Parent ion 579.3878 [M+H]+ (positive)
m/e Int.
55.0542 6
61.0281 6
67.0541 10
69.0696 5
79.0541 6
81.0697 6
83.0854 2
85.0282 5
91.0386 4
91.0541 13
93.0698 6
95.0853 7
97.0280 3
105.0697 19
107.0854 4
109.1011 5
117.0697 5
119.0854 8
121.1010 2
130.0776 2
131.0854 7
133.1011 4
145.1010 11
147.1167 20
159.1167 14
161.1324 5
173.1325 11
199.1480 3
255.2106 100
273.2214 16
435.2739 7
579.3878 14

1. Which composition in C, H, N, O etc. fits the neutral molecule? C33H54O8
2. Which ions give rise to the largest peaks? 273.2214 C19H29O+; 255.2106 C19H27+; 173.1325 C13H17+; 159.1167 C12H15+; 147.1167 C11H15+; 145.1010 C11H13+; 105.0697 C8H9+; 91.0541 C7H7+
3. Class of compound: Lipids and lipid-like molecules / Steroids and steroid derivatives
4. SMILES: CC1CCC2(OC1)OC1CC3C4CCC5CC(OC6OC(CO)C(O)C(O)C6O)CCC5(C)C4CCC3(C)C1C2C
5. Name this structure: TIMOSAPONIN A1
6. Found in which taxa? Anemarrhena asphodeloides, Solanum melongena, Solanum lyratum
7. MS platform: Orbitrap ID-X, MSn scans merged into one pseudo-MS2
8. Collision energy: merged NCE 20/30/40/60
